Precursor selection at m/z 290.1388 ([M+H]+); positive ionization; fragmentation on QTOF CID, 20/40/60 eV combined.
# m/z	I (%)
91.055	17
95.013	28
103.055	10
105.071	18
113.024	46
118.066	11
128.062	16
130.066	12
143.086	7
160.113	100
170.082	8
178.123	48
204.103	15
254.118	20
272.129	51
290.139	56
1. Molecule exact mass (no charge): 289.1314
2. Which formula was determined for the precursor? C16H20NO4+
3. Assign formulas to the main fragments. 272.129 C16H18NO3+; 254.118 C16H16NO2+; 178.123 C11H16NO+; 160.113 C11H14N+; 113.024 C5H5O3+; 105.071 C8H9+; 95.013 C5H3O2+; 91.055 C7H7+
4. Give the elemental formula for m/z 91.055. C7H7+
5. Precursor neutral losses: H2O (water) to 272.129; H4O2 (two waters) to 254.118
6. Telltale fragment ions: 91.055 = benzyl/tropylium
7. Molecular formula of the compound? C16H19NO4
8. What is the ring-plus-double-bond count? 8
9. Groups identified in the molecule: carboxylic acid, amide, benzene ring, morpholine
10. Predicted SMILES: CC1CN(C(=O)C2(C(=O)O)CC2)CC(c2ccccc2)O1
